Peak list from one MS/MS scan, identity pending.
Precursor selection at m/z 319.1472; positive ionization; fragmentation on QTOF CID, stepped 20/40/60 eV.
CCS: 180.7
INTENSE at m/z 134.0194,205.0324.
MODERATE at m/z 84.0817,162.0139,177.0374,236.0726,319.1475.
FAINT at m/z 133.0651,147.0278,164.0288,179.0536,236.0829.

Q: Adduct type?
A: [M+H]+
Q: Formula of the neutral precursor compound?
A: C17H22N2O2S
Q: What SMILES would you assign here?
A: COc1ccc2sc(C(=O)N(C)C3CCNCC3)c(C)c2c1
